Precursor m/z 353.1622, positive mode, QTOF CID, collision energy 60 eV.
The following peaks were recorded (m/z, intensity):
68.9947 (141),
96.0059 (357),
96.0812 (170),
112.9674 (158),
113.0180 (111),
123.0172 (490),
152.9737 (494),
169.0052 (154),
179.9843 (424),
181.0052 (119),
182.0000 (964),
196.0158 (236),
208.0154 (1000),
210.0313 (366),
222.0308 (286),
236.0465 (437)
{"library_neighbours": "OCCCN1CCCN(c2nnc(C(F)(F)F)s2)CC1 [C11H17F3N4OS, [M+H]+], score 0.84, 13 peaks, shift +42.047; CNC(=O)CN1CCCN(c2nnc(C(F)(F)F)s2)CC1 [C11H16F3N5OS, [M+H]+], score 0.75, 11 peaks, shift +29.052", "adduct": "[M+H]+", "candidate_formulas": "C14H23F3N4OS (+1.3 ppm), C19H20F4N2 (-3.8 ppm), C14H21ClN8O (+6.4 ppm); 54 CHNOPSFCl formulas within 10 ppm", "formula": "C14H23F3N4OS", "smiles": "CCC(O)(CC)CN1CCCN(c2nnc(C(F)(F)F)s2)CC1"}
